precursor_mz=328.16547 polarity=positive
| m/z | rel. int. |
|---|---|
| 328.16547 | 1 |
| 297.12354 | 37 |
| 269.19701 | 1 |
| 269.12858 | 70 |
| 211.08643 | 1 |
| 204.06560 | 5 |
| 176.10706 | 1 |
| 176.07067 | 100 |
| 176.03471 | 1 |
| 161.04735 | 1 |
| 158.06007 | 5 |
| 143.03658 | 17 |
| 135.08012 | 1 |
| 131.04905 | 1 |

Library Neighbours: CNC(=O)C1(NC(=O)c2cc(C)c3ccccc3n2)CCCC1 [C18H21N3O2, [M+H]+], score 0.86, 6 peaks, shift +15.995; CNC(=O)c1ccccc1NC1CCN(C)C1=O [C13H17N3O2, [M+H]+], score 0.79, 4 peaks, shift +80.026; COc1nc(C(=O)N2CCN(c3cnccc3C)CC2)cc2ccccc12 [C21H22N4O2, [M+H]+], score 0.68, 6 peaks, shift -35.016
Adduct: [M+H]+
Candidate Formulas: C18H21N3O3 (-0.3 ppm), C16H23F2N3S (+0.4 ppm), C10H23ClFN7O2 (-1.2 ppm), C11H27ClN5O2P (-2.7 ppm); 17 CHNOPSFCl formulas within 5 ppm
Formula: C18H21N3O3
Fragments: 297.12354 C17H17N2O3+, 269.12858 C16H17N2O2+, 158.06007 C10H8NO+, 143.03658 C9H5NO+
Smiles: CNC(=O)C1(NC(=O)c2cc3ccccc3c(OC)n2)CCCC1
Instrument: Orbitrap ID-X
Collision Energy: stepped or merged NCE 15/20/60
